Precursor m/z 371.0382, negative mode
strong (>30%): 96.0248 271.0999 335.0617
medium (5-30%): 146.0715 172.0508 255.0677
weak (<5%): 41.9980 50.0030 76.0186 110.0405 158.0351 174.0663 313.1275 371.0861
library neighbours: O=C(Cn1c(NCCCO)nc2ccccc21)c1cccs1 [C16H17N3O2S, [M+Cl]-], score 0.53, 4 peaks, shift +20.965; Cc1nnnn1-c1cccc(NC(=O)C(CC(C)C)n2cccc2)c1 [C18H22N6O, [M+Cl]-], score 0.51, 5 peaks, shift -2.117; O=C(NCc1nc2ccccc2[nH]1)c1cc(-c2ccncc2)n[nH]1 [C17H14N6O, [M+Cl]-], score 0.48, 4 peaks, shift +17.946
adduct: [M+Cl]-
formula: C14H13FN4O3S
fragments: 335.0617 C14H12FN4O3S-; 271.0999 C14H12FN4O-; 255.0677 C13H8FN4O-; 146.0715 C8H8N3-; 96.0248 C5H3FN-
rdbe: 10
smiles: CN1c2ccc(NC(=O)c3cncc(F)c3)cc2N(C)S1(=O)=O
instrument: Orbitrap ID-X
collision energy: NCE 15/20/60 merged
